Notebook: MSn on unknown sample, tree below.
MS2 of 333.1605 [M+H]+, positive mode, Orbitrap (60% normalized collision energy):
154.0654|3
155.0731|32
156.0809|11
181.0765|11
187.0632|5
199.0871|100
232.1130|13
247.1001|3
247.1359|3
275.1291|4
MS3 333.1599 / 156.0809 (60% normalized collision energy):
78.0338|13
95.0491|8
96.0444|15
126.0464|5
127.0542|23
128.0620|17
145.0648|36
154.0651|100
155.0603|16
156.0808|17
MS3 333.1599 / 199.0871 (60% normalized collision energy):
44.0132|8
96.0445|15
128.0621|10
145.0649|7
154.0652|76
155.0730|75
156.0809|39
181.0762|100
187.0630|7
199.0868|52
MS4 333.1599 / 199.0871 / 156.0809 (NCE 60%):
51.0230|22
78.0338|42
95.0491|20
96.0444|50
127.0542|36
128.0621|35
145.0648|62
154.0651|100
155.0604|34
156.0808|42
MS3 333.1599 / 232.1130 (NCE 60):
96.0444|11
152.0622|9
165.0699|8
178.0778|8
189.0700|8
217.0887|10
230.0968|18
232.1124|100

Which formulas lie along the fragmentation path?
C21H21N2O2+, minus C10H11NO2 gives C11H10N+
C21H21N2O2+, minus C9H10O gives C12H11N2O+, minus CHNO gives C11H10N+
Q: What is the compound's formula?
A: C21H20N2O2
Q: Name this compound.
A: ROCK inhibitor-2
Q: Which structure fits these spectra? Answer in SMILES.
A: c1(C(C)NC(=O)c2ccc(-c3ccncc3)cc2)cccc(OC)c1
